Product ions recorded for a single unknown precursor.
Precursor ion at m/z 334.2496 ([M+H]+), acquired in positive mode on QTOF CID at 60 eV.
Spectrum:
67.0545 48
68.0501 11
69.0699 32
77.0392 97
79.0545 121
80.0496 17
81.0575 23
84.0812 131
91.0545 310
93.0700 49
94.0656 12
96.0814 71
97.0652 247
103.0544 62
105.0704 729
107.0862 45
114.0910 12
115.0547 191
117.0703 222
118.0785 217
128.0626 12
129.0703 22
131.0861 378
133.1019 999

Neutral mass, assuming [M+H]+: 334.2496 - 1.0073 = 333.2423 Da.
Candidates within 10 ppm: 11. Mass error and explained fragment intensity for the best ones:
C19H31N3O2 +2.1 ppm, 100%
C17H36NO3P -2.9 ppm, 19%
C12H28FN9O +6.7 ppm, 20%
C24H31N -10.0 ppm, 94%
Assigning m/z 97.0652 as C6H9O+ works for C19H31N3O2; the same peak has no subformula in C24H31N.
The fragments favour C19H31N3O2 (+2.1 ppm; RDBE 6).
Proposed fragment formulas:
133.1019 C10H13+, loss of C9H19N3O2
131.0861 C10H11+, loss of C9H21N3O2
118.0785 C9H10+, loss of C10H22N3O2
117.0703 C9H9+, loss of C10H23N3O2
105.0704 C8H9+, loss of C11H23N3O2
97.0652 C6H9O+, loss of C13H23N3O
91.0545 C7H7+, loss of C12H25N3O2; benzyl/tropylium
Q: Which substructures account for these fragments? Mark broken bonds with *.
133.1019 *C(C)c1cc(C)ccc1C
131.0861 *C(C)c1cc(C)ccc1C
105.0704 *c1cc(C)ccc1C
97.0652 *CC1(*)CCOCC1
On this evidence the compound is 3-{[4-(dimethylamino)oxan-4-yl]methyl}-1-[1-(2,5-dimethylphenyl)ethyl]urea (C19H31N3O2), SMILES Cc1ccc(C)c(C(C)NC(=O)NCC2(N(C)C)CCOCC2)c1.
